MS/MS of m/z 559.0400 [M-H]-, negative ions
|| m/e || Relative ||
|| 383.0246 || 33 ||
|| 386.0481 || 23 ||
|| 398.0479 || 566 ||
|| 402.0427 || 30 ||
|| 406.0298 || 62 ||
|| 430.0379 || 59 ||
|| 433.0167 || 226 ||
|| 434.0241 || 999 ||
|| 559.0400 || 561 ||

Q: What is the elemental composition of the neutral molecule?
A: C25H16Cl2F6N2O2
Q: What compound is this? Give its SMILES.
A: Cn1nc(C(F)(F)F)cc1-c1ccc(OCc2ccc(Cl)cc2)c(-c2ccc(Cl)c(C(F)(F)F)c2)c1O
Q: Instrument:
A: Orbitrap ID-X, MSn scans merged into one pseudo-MS2
Q: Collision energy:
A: stepped or merged NCE 20/30/40/60
